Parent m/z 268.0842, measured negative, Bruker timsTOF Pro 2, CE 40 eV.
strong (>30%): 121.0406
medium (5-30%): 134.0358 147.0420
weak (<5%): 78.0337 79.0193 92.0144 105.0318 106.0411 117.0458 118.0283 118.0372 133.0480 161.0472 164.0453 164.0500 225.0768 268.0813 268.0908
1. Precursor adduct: [M-H]-
2. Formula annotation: C13H11N5O2
3. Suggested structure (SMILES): O=C(NCc1nc(-c2ccco2)n[nH]1)c1ccccn1
